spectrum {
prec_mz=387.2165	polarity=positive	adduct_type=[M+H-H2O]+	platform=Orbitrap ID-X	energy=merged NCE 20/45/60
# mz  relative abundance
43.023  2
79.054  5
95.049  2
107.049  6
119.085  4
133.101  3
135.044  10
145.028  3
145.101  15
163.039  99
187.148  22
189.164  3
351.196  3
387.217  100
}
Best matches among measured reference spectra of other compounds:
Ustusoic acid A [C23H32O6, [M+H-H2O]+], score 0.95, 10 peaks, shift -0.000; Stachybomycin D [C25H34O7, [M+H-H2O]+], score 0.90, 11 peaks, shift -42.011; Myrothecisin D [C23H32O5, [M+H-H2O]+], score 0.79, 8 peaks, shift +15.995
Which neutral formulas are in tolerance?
C23H32O6 (-0.2 ppm), C14H34FN4O6P (-0.5 ppm), C24H28N4O2 (-3.6 ppm); 38 CHNOPSFCl formulas within 5 ppm
Formula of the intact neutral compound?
C23H32O6
Peak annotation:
187.148 C14H19+, 163.039 C9H7O3+, 145.101 C11H13+
Calculate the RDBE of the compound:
8
Assigned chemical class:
Organoheterocyclic compounds / Benzofurans
Detected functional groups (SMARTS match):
aldehyde, phenol, alcohol, benzene ring
Can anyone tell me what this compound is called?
Mer NF5003B
Proposed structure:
CC1CCC2C(C)(C)C(O)C(O)CC2(C)C12Cc1c(O)cc(CO)c(C=O)c1O2
Which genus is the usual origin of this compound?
Stachybotrys
